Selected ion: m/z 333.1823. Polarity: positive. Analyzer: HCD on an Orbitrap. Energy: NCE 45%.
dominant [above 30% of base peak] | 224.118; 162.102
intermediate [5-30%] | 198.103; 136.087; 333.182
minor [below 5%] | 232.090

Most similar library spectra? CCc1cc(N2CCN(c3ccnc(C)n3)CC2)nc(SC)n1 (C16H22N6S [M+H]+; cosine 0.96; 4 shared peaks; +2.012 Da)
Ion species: [M+H]+
Anyone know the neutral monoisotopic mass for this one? 332.1749
Which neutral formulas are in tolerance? C19H20N6 (+0.2 ppm), C16H29FN2S2 (-1.8 ppm), C18H30ClFS (+2.8 ppm); 18 CHNOPSFCl formulas within 5 ppm
Determine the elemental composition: C19H20N6
What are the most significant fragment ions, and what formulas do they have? 224.118 C14H14N3+, 198.103 C12H12N3+, 162.102 C9H12N3+
What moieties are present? benzene ring, piperazine, pyrimidine
Give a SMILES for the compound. Cc1nccc(N2CCN(c3cc(-c4ccccc4)ncn3)CC2)n1
